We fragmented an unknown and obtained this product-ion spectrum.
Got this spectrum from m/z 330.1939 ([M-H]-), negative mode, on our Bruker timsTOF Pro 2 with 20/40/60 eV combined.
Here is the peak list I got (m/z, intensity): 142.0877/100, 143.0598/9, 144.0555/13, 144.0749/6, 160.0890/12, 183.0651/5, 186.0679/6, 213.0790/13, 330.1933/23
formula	C17H25N5O2
smiles	CC(C)CC(CO)NC(=O)NC(C)c1cccc(-n2cncn2)c1
